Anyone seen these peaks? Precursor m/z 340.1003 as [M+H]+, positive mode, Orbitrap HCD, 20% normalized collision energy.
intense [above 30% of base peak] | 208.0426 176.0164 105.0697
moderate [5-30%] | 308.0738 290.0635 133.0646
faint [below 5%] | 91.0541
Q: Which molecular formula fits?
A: C19H17NO3S
Q: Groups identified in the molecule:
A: ester; amide; methoxy; benzene ring; thiophene
Q: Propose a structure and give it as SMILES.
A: COC(=O)c1sc2ccccc2c1NC(=O)CCc1ccccc1
